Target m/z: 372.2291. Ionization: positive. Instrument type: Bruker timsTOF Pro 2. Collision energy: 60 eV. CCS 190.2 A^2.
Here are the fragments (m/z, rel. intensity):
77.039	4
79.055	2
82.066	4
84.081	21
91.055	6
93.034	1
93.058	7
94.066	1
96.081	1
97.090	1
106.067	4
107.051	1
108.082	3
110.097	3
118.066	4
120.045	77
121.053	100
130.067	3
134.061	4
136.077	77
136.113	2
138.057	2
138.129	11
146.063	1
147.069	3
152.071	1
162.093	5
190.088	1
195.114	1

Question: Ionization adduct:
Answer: [M+H]+
Question: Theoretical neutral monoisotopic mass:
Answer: 371.2209
Question: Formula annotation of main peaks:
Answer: 138.129 C9H16N+, 136.077 C8H10NO+, 121.053 C7H7NO+, 120.045 C7H6NO+, 84.081 C5H10N+
Question: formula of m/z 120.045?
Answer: C7H6NO+
Question: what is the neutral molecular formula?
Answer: C21H29N3O3
Question: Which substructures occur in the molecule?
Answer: amide, lactam, methoxy, tertiary amine, benzene ring, piperidine
Question: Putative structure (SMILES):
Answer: COc1ccccc1N1CC(C(=O)NC2CCN(CC3CC3)CC2)CC1=O
Question: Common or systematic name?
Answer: N-[1-(cyclopropylmethyl)piperidin-4-yl]-1-(2-methoxyphenyl)-5-oxopyrrolidine-3-carboxamide
